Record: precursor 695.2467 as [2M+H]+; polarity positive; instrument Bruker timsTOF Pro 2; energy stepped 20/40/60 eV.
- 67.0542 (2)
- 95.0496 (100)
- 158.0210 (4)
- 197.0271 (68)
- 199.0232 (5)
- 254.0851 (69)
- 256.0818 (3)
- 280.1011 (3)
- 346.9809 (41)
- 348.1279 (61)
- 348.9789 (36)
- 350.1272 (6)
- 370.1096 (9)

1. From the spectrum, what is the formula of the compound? C18H21NO4S
2. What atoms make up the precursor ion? C36H43N2O8S2+
3. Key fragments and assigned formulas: 348.1279 C18H22NO4S+, 254.0851 C12H16NO3S+, 197.0271 C9H9O3S+, 95.0496 C6H7O+
4. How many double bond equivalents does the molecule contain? 9
5. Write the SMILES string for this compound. Cc1ccc(S(C)(=O)=O)cc1C(=O)N(C1CC1)C(C)c1ccco1
